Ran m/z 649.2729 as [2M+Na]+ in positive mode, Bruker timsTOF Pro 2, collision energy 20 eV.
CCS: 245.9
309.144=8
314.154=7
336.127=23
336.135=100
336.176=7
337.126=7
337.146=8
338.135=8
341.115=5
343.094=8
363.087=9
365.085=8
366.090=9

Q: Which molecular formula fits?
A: C17H19N3O3
Q: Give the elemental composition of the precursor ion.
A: C34H38N6NaO6+
